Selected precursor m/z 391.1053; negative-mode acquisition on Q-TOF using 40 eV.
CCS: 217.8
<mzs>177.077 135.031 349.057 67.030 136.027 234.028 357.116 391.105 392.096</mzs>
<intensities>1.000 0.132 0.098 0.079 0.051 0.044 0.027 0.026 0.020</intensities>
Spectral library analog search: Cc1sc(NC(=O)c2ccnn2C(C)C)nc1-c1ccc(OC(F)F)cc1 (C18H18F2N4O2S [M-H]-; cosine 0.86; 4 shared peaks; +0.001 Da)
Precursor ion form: [M-H]-
Formula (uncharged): C18H18F2N4O2S
Which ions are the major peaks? 67.030 C3H3N2-
Elucidated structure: Cc1sc(NC(=O)c2ccn(C(C)C)n2)nc1-c1ccc(OC(F)F)cc1
